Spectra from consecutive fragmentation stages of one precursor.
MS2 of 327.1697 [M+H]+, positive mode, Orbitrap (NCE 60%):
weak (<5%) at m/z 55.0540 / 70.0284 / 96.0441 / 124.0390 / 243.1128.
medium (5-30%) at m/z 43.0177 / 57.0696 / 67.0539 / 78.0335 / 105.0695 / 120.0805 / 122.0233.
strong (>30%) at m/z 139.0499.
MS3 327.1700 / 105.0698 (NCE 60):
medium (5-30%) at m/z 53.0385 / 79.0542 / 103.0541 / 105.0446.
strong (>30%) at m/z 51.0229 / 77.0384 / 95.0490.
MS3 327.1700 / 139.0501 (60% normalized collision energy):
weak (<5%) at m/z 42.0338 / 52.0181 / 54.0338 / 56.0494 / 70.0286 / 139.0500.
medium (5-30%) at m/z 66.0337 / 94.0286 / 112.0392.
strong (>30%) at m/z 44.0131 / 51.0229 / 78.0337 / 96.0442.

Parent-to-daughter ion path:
C19H23N2O3+, minus C11H14N2O3 gives C8H9+
C19H23N2O3+, minus C13H16O gives C6H7N2O2+
1. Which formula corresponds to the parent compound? C19H22N2O3
2. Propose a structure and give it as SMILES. CC(NC(=O)c1ccc(OC2CCOCC2)nc1)c1ccccc1
